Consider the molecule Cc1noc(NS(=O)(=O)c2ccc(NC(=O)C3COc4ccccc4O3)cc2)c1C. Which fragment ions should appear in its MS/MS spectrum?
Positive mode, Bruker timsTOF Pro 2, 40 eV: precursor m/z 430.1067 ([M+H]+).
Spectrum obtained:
86.0601,21
112.0634,32
113.0710,37
135.0445,40
146.0605,100
153.0702,9
155.0858,9
158.0604,10
163.0390,15
183.0767,27
184.0773,20
196.0766,36
198.0915,33
208.0757,15
226.0867,92
254.0817,24
CCS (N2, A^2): 192.8
